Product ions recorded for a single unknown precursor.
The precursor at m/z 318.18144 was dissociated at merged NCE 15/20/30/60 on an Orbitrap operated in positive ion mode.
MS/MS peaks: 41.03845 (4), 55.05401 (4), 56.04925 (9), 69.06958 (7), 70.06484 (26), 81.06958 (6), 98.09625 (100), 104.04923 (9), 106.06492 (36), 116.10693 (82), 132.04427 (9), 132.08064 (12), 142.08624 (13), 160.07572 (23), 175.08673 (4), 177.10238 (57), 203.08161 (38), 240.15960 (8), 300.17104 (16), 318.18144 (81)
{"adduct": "[M+H]+", "formula": "C17H23N3O3", "groups": "lactam, alcohol, urea, benzene ring, piperidine", "smiles": "CC1(O)CCCN(C(=O)NC2CCN(c3ccccc3)C2=O)C1"}
